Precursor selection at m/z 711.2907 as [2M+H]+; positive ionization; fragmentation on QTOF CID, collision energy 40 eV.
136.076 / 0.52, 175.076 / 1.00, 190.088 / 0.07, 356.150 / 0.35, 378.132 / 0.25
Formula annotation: C20H21NO5. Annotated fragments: 356.150 C20H22NO5+; 175.076 C11H11O2+; 136.076 C8H10NO+. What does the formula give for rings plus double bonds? 11. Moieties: carboxylic acid; amide; methoxy; benzene ring. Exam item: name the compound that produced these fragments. (2S)-2-(3-methoxyphenyl)-2-{[3-(oxolan-3-yl)phenyl]formamido}acetic acid. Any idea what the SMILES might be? COc1cccc(C(NC(=O)c2cccc(C3CCOC3)c2)C(=O)O)c1.
